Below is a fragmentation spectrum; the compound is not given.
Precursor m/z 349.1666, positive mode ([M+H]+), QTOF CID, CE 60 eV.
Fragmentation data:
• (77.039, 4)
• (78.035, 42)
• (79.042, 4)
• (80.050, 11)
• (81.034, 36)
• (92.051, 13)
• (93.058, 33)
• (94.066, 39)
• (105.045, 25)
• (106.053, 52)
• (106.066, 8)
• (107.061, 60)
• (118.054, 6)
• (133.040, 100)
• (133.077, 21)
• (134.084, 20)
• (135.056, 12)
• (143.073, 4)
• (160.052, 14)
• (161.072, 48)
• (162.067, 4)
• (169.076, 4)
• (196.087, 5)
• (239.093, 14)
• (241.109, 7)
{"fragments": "161.072 C9H9N2O+; 133.040 C7H5N2O+; 107.061 C6H7N2+; 106.053 C6H6N2+; 94.066 C6H8N+; 93.058 C6H7N+; 81.034 C5H5O+; 78.035 C5H4N+", "formula": "C20H20N4O2", "name": "6-(azetidin-1-yl)-N-[(furan-2-yl)methyl]-N-[(pyridin-3-yl)methyl]pyridine-3-carboxamide", "smiles": "O=C(c1ccc(N2CCC2)nc1)N(Cc1cccnc1)Cc1ccco1"}
